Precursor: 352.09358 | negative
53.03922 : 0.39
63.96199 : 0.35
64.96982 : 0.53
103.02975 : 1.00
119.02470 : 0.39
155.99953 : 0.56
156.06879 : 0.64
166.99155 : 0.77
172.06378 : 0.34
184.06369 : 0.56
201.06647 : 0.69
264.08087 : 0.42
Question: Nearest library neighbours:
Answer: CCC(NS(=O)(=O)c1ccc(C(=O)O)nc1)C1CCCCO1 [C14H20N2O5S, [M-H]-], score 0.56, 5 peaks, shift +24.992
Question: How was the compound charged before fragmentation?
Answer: [M-H]-
Question: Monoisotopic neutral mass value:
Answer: 353.1021
Question: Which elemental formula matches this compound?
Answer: C13H18F3N3O3S
Question: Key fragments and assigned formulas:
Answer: 166.99155 C6H3N2O2S-, 155.99953 C5H4N2O2S-, 103.02975 C6H3N2-
Question: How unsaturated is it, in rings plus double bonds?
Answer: 5
Question: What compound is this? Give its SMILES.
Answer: n1cc(S(=O)(=O)N(C)C)ccc1NC(=O)C(CC)CC(F)(F)F
Question: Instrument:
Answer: Orbitrap ID-X
Question: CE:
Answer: NCE 60%
